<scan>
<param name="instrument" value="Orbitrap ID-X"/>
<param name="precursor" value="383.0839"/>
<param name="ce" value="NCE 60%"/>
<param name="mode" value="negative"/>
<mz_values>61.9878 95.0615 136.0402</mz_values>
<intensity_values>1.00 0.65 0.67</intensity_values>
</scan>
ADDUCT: [M+Cl]-
FORMULA: C17H20N2O4S
PRECURSOR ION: C17H20ClN2O4S-
SMILES: c1oc(S(=O)(=O)NC)cc1C(=O)N1CCC(c2ccccc2C)C1
